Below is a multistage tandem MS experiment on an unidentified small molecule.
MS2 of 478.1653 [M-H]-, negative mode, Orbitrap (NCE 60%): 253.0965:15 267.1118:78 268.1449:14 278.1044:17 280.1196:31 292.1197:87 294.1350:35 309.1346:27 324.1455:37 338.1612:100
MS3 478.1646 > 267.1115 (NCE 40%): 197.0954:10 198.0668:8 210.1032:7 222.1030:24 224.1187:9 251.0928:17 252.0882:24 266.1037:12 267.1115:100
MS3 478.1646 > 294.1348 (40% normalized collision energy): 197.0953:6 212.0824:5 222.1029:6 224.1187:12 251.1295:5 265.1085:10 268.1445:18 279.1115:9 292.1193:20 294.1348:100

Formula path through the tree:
C25H25ClN5O3- -(C11H12ClO2)-> C14H13N5O-
Q: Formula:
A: C25H26ClN5O3
Q: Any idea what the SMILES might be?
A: c1(NCC(O)c2cccc(Cl)c2)cc[nH]c(=O)c1-c1nc2c(C)cc(N3CCOCC3)cc2[nH]1
